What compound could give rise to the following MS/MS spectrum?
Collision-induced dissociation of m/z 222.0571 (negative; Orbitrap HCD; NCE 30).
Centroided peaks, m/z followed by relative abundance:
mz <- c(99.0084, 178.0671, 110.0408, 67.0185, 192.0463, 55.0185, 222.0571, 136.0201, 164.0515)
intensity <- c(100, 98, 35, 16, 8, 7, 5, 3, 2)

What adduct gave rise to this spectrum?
[M-H]-
Molecular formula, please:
C11H10FNO3
Tentative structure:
O=C(O)C1CC(=O)N(c2cccc(F)c2)C1
